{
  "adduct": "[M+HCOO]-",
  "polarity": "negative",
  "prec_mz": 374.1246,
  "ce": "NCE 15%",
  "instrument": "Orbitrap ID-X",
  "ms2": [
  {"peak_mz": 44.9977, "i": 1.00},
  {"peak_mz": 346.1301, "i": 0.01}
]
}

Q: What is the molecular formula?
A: C19H15N5O
Q: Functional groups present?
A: amide, nitrile, benzene ring
Q: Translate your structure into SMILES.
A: N#Cc1cccc(C(=O)N2CC(n3cc(-c4ccccc4)nn3)C2)c1
